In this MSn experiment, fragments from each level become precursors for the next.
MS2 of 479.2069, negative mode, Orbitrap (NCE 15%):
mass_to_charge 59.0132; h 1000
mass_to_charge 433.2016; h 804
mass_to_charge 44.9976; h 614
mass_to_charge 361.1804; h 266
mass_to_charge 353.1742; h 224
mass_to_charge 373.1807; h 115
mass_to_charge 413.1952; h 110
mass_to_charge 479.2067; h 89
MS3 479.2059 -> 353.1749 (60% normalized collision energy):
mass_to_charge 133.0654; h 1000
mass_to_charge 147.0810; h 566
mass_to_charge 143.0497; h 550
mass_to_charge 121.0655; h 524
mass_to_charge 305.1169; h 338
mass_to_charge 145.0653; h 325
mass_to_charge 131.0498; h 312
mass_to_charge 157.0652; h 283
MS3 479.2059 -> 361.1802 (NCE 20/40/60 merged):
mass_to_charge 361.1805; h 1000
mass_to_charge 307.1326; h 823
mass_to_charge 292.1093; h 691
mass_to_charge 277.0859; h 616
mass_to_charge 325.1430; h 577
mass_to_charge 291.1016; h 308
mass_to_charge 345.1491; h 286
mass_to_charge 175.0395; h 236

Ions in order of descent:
C25H32FO8- -(C3H7FO4)-> C22H25O4-
C25H32FO8- -(CH7FO5)-> C24H25O3-
Precursor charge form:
[M+HCOO]-
Provide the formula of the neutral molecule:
C24H31FO6
Class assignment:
Steroids and steroid derivatives / Pregnane steroids
What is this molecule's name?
Dexamethasone acetate
Q: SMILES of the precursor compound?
CC(=O)OCC(=O)C1(O)C(C)CC2C3CCC4=CC(=O)C=CC4(C)C3(F)C(O)CC21C
